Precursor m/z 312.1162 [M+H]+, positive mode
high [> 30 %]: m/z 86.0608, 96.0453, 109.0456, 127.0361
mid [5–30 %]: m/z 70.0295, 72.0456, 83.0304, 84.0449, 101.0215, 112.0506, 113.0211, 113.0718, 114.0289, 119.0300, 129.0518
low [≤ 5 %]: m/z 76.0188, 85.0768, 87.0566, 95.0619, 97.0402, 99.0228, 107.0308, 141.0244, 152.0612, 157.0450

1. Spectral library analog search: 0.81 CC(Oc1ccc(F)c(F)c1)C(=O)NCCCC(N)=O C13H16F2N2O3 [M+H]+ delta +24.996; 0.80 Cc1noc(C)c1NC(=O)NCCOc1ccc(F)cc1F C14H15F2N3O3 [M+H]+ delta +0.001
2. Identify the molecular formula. C14H15F2N3O3
3. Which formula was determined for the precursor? C14H16F2N3O3+
4. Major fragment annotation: 127.0361 C7H5F2+, 113.0718 C5H9N2O+, 113.0211 C6H3F2+, 84.0449 C4H6NO+, 72.0456 C3H6NO+
5. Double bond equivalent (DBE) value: 8
6. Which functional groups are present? urea; benzene ring; aryl fluoride
7. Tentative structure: Cc1noc(C)c1NC(=O)NCCOc1ccc(F)c(F)c1
8. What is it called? 1-[2-(3,4-difluorophenoxy)ethyl]-3-(3,5-dimethyl-1,2-oxazol-4-yl)urea
9. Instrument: Bruker timsTOF Pro 2
10. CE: 60 eV
11. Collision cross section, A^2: 173.8
